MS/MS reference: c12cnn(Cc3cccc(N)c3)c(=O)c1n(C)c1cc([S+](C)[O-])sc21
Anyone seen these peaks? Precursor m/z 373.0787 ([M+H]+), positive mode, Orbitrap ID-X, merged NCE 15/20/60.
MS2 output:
mz,intensity
373.0797,268
358.0558,78
280.0214,33
106.0649,999
79.0539,63
